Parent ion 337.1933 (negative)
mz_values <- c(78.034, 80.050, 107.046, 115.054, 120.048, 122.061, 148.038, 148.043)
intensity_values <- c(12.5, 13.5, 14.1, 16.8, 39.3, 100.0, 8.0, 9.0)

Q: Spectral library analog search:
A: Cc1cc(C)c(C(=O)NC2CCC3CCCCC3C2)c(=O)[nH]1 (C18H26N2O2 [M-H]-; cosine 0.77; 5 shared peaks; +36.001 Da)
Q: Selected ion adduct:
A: [M-H]-
Q: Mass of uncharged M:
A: 338.1994
Q: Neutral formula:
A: C21H26N2O2
Q: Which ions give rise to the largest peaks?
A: 122.061 C7H8NO-, 115.054 C9H7-, 80.050 C5H6N-, 78.034 C5H4N-
Q: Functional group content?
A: amide; benzene ring; pyridine
Q: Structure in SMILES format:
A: [nH]1cc(CCC(=O)NC2CC(C)(C)CCc3ccccc32)ccc1=O
Q: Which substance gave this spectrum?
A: N-{7,7-dimethyl-6,7,8,9-tetrahydro-5H-benzo[7]annulen-5-yl}-3-(6-oxo-1,6-dihydropyridin-3-yl)propanamide
Q: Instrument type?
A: Bruker timsTOF Pro 2
Q: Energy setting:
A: 60 eV
Q: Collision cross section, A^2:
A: 185.4
